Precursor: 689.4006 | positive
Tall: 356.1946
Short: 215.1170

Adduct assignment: [2M+Na]+. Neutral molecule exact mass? 333.2052. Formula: C18H27N3O3. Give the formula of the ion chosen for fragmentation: C36H54N6NaO6+. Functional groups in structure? methoxy, aniline nitrogen, urea, benzene ring, piperazine. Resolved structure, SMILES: COc1ccccc1N1CCN(C(=O)NC(C)C2CCCO2)CC1. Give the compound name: 4-(2-methoxyphenyl)-N-[1-(oxolan-2-yl)ethyl]piperazine-1-carboxamide. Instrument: Bruker timsTOF Pro 2. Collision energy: 40 eV. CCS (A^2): 268.4.
